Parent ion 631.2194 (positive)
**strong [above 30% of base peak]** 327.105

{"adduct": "[2M+Na]+", "formula": "C12H15F3N4O2", "precursor_ion": "C24H30F6N8NaO4+", "instrument": "Bruker timsTOF Pro 2", "collision_energy": "20/40/60 eV combined", "ccs": "218.2"}
